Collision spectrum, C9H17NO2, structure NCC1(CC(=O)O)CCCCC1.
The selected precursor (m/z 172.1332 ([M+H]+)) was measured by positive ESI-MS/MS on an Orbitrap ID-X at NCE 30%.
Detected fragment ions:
{"peaks": [[172.1334, 14.3, "C9H18NO2+"], [155.1066, 3.6, "C9H15O2+"], [154.1226, 100.0, "C9H16NO+"], [137.0960, 84.8, "C9H13O+"], [136.1120, 6.3, "C9H14N+"], [126.1276, 5.3, "C8H16N+"], [119.0854, 28.7, "C9H11+"], [112.0756, 3.7, "C6H10NO+"], [110.0963, 2.8, "C7H12N+"], [109.1010, 18.1, "C8H13+"], [95.0853, 32.6, "C7H11+"], [93.0697, 10.8, "C7H9+"], [91.0540, 10.3], [67.0540, 12.1, "C5H7+"], [55.0177, 41.7, "C3H3O+"]]}
